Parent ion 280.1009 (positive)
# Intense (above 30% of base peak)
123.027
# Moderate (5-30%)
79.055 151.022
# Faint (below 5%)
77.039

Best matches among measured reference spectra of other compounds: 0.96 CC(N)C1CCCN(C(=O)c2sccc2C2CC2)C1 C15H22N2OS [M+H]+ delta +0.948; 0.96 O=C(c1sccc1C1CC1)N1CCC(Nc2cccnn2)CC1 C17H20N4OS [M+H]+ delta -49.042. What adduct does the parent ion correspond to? [M+H]+. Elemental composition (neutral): C14H17NO3S. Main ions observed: 151.022 C8H7OS+; 123.027 C7H7S+; 79.055 C6H7+. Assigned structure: CC1(C(=O)O)CCN(C(=O)c2sccc2C2CC2)C1. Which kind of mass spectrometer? Bruker timsTOF Pro 2. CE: 40 eV. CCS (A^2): 160.4.
